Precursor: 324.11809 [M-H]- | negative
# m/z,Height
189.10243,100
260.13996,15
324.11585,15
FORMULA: C18H19N3OS
FRAGMENTS: 189.10243 C11H13N2O-
SMILES: O=C(c1ccc(NC(=S)Nc2ccccc2)cc1)N1CCCC1
INSTRUMENT: Orbitrap ID-X
COLLISION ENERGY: NCE 20%
